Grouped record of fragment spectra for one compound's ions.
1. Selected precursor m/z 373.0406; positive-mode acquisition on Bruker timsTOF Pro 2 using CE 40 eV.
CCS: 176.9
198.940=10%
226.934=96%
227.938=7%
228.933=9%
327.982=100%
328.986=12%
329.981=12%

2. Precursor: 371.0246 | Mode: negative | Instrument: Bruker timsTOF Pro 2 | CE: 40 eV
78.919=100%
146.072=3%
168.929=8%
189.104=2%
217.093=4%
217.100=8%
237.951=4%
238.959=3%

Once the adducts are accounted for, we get 372.0333 from 373.0406 as [M+H]+, 372.0319 from 371.0246 as [M-H]-.
{"formula": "C14H17BrN2O5", "fragments": "from the [M-H]- precursor, 237.951 C9H5BrNO2-; 217.100 C12H13N2O2-; 168.929 C6H2BrO-; 78.919 Br-", "smiles": "CN(C)CCN(CC(=O)O)C(=O)c1cc(Br)c2c(c1)OCO2"}
